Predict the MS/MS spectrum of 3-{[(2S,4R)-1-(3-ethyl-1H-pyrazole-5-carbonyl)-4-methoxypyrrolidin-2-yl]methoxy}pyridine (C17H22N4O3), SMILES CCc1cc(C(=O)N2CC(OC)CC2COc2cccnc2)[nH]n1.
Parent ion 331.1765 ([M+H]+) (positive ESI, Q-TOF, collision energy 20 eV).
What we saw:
137.133 [29.1], 166.071 [6.7], 236.137 [100.0], 236.142 [97.5]
